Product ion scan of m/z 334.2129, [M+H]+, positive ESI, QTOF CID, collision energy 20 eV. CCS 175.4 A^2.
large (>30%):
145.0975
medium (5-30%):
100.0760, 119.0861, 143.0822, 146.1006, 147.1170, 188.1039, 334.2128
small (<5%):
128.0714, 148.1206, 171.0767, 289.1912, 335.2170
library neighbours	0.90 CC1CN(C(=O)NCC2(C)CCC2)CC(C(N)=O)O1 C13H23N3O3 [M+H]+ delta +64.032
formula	C18H27N3O3
precursor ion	C18H28N3O3+
smiles	NC(=O)C1CN(C(=O)NC(C)Cc2cc(C)cc(C)c2)CC(C)O1
